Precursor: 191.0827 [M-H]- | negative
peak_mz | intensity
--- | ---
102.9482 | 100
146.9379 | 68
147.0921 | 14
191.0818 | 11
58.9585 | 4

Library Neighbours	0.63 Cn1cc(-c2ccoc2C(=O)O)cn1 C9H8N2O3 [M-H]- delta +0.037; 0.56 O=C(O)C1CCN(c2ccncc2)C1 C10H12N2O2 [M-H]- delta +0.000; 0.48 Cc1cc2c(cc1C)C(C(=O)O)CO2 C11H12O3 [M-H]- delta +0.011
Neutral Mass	192.0899
Formula	C10H12N2O2
Rdbe	6
Instrument	Orbitrap ID-X
Collision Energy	NCE 15%
